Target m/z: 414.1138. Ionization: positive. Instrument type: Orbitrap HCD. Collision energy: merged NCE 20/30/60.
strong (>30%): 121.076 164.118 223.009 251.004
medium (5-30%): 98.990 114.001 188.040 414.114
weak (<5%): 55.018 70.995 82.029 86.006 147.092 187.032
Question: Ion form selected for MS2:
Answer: [M+H]+
Question: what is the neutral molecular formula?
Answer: C20H20ClN5OS
Question: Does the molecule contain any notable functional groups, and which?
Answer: amide; aniline nitrogen; benzene ring; pyridine; piperazine; thiazole; aryl chloride
Question: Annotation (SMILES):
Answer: O=C(Cc1csc(Nc2cccc(Cl)c2)n1)N1CCN(c2ccccn2)CC1
